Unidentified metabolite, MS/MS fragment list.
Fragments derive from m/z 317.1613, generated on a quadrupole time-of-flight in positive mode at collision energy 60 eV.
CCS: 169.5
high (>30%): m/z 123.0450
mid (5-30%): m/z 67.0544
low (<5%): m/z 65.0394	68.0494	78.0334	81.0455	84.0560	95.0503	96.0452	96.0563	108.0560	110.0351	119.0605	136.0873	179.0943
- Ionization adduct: [M+H]+
- Elemental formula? C16H20N4O3
- Deduced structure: CC(=O)Nc1ccn(C2CCN(C(=O)c3cc(C)c(C)o3)C2)n1
